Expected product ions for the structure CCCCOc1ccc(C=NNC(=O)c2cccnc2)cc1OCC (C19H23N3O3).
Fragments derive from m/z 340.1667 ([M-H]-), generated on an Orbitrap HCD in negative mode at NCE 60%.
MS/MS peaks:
162.0551 → 18
134.0240 → 55
133.0161 → 100
122.0240 → 11
105.0213 → 3
41.9980 → 3
